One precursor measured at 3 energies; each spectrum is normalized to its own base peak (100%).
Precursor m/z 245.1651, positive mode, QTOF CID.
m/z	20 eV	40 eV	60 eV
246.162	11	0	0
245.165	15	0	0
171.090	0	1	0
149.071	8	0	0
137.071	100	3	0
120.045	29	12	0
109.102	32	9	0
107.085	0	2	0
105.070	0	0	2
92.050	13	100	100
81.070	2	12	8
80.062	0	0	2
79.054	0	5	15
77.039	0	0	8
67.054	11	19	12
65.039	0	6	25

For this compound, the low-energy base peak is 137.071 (C7H9N2O+) and the high-energy base peak is 92.050 (C6H6N+).
{"adduct": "[M+H-H2O]+", "formula": "C15H22N2O2", "smiles": "Cc1cccc(C(=O)NCC2(O)CCCCCC2)n1", "name": "N-[(1-hydroxycycloheptyl)methyl]-6-methylpyridine-2-carboxamide"}
